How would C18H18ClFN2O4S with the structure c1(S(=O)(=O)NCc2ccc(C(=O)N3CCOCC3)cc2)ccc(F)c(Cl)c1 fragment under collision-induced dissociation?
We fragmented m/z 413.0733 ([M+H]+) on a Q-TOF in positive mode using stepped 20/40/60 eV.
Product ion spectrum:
[77.0387, 11] [C6H5+], [91.0544, 3] [C7H7+], [104.0499, 37] [C7H6N+], [105.0337, 2] [C7H5O+], [132.0448, 100] [C8H6NO+], [326.0052, 43] [C14H10ClFNO3S+], [413.0740, 55] [C18H19ClFN2O4S+]
CCS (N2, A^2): 187.9
